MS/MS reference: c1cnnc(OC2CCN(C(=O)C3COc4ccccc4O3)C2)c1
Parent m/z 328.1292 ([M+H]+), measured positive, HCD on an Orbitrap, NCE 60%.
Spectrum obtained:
strong (>30%): 70.065 [C4H8N+] 135.044 [C8H7O2+]
medium (5-30%): 97.039 [C4H5N2O+] 107.049 [C7H7O+] 124.075 [C7H10NO+]
weak (<5%): 43.018 [C2H3O+] 68.049 [C4H6N+] 79.054 [C6H7+] 106.065 [C7H8N+] 121.076 [C7H9N2+]
